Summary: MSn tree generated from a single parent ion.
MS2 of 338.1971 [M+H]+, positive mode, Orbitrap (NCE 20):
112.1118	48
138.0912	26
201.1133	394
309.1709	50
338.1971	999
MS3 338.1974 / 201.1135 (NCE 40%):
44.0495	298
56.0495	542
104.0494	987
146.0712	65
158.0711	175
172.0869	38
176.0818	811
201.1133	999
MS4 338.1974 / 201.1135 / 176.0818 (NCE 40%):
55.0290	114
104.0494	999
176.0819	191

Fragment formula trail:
C19H24N5O+, minus C8H11NO gives C11H13N4+
1. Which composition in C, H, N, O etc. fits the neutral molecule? C19H23N5O
2. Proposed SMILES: c1cccc(-c2nnc3n2CCN(C(=O)C2CC24CCNCC4)C3)c1
